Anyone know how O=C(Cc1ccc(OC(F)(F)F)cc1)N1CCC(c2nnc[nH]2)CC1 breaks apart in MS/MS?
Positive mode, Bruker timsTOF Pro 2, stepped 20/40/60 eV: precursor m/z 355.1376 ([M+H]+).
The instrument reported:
68.9955 3 CF3+
82.0658 5 C5H8N+
96.0563 3
108.0562 4
109.0458 10
110.0719 8
124.0875 4 C6H10N3+
136.0875 13 C7H10N3+
151.0983 31 C7H11N4+
153.1140 100 C7H13N4+
175.0370 59 C8H6F3O+
337.1279 3 C16H16F3N4O+
355.1386 100 C16H18F3N4O2+
CCS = 181.5
